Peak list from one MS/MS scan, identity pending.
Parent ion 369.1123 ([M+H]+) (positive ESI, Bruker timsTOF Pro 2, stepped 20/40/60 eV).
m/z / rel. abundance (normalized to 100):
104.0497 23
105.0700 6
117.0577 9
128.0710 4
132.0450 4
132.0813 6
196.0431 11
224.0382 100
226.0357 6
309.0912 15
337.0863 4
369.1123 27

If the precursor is [M+H]+, then M = 369.1123 - 1.0073 = 368.1050 Da.
Formula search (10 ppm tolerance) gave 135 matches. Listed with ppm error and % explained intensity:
C14H14F2N6O4 +1.5 ppm, 97%
C10H19F3N2O9 +2.1 ppm, 63%
C16H20N2O6S +2.2 ppm, 100%
C10H21F4N4O2PS -2.4 ppm, 63%
C14H22F2N2O3S2 +2.8 ppm, 45%
C16H20N2O6S (+2.2 ppm, RDBE 8) gives the best fit to the product ions.
Explained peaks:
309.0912 C14H17N2O4S+, loss of C2H4O2
224.0382 C10H10NO3S+, loss of C6H11NO3
196.0431 C9H10NO2S+, loss of C7H11NO4
117.0577 C8H7N+, loss of C8H14NO6S
104.0497 C7H6N+, loss of C9H15NO6S
Product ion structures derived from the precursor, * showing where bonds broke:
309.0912 *C1CC(O)CN1C(=O)c1cccc(N2CCCS2(=O)=O)c1
224.0382 *C(=O)c1cccc(N2CCCS2(=O)=O)c1
196.0431 *c1cccc(N2CCCS2(=O)=O)c1
Final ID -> COC(=O)C1CC(O)CN1C(=O)c1cccc(N2CCCS2(=O)=O)c1 | C16H20N2O6S
